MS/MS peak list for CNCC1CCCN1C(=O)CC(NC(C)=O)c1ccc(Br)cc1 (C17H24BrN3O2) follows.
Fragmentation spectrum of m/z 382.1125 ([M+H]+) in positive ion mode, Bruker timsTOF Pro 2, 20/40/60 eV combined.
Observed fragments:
382.1123[85] "C17H25BrN3O2+"
323.0757[29] "C15H20BrN2O+"
292.0332[100] "C14H15BrNO+"
208.9603[45] "C9H6BrO+"
183.9764[27] "C7H7BrN+"
180.9655[19] "C8H6Br+"
102.0470[9]
84.0814[12] "C5H10N+"
Collision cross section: 185.4
